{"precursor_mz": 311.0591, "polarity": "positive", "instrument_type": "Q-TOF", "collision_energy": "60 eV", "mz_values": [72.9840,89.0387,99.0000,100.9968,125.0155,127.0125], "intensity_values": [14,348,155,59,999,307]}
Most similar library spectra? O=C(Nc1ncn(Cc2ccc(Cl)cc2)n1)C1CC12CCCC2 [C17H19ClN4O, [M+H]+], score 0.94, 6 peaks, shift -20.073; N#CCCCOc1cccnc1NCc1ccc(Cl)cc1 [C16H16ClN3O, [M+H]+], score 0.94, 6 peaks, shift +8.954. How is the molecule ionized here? [M+H]+. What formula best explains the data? C17H11ClN2O2. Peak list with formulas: 125.0155 C7H6Cl+, 89.0387 C7H5+. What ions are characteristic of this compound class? 125.0155 = chlorobenzyl. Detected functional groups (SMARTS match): benzene ring, furan, pyrimidine, aryl chloride. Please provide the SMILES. O=c1c2oc3ccccc3c2ncn1Cc1ccc(Cl)cc1. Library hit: 5-[(4-chlorophenyl)methyl]-8-oxa-3,5-diazatricyclo[7.4.0.0,2,7]trideca-1(9),2(7),3,10,12-pentaen-6-one.
